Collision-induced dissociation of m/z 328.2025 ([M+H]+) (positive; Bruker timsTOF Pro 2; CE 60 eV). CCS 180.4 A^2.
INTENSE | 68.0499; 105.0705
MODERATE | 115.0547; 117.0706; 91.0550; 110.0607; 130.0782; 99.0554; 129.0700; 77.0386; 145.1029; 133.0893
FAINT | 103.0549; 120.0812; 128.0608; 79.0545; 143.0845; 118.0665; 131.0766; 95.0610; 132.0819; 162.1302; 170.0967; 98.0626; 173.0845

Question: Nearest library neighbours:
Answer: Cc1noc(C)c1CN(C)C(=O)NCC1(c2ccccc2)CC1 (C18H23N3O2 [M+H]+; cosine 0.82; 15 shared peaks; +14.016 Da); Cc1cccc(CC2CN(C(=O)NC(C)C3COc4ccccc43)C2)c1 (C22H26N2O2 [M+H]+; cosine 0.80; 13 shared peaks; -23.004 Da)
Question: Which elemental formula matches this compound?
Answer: C19H25N3O2
Question: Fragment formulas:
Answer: 117.0706 C9H9+; 115.0547 C9H7+; 105.0705 C8H9+; 91.0550 C7H7+; 68.0499 C4H6N+
Question: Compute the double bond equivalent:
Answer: 9
Question: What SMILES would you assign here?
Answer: Cc1ccccc1C1(CNC(=O)N(C)Cc2c(C)noc2C)CC1
